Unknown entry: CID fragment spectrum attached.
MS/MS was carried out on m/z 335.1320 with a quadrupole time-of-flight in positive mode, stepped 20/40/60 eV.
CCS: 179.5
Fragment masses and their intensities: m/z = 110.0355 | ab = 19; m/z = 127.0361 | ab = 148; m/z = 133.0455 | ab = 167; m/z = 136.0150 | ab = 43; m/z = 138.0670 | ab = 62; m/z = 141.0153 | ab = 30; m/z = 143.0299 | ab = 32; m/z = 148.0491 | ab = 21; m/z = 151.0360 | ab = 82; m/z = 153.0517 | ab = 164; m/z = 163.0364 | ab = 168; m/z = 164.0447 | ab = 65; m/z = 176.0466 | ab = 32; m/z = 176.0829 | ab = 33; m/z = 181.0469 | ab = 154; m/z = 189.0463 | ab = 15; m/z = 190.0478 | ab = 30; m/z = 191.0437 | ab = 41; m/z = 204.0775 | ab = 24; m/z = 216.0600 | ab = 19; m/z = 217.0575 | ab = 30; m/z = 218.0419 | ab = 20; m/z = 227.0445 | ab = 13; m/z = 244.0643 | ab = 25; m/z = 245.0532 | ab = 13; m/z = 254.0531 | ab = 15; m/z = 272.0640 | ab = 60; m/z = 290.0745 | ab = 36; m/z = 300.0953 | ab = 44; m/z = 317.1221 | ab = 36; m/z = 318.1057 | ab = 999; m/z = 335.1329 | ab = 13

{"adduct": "[M+H]+", "formula": "C16H16F2N4O2", "smiles": "CCn1cc(NC(=O)C2CC2c2ccc(F)cc2F)c(C(N)=O)n1", "name": "rac-4-[(1R,2R)-2-(2,4-difluorophenyl)cyclopropaneamido]-1-ethyl-1H-pyrazole-3-carboxamide"}
